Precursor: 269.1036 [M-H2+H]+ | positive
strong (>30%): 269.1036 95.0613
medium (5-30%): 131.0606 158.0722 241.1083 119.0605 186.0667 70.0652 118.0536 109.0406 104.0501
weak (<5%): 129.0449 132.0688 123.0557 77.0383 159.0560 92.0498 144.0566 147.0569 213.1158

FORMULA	C14H14N4O2
FRAGMENTS	241.1083 C13H13N4O+, 158.0722 C9H8N3+, 131.0606 C8H7N2+, 119.0605 C7H7N2+, 95.0613 C5H7N2+
NEUTRAL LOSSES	CO (carbon monoxide) to 241.1083
GROUPS	lactam; aniline nitrogen; benzene ring
SMILES	C1CC1c1noc(CN2CC(=O)Nc3ccccc32)n1
INSTRUMENT	Bruker timsTOF Pro 2
COLLISION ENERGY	20/40/60 eV combined
CCS	160.8
